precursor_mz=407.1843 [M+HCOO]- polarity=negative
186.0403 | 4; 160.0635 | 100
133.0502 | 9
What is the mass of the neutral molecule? 362.1855. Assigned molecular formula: C20H22N6O. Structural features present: urea; benzene ring; pyrazole; pyrimidine. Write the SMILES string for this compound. O=C(NCC1CCc2ccccc2CC1)Nc1cnn(-c2ncccn2)c1. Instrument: Bruker timsTOF Pro 2. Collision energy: 40 eV. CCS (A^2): 211.0.
